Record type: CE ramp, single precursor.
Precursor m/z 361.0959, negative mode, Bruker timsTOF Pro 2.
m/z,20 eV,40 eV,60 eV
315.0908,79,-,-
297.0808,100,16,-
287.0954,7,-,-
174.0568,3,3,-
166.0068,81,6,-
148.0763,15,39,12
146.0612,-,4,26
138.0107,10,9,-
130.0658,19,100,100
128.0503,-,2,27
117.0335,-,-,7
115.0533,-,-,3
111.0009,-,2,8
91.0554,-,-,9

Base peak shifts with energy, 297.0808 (C17H14ClN2O-) first, then 130.0658 (C9H8N-) at the top of the ramp.
adduct: [M+HCOO]-
formula: C17H17ClN2O2
smiles: c1ccc(CNC(=O)NC2c3ccccc3CC2O)cc1Cl
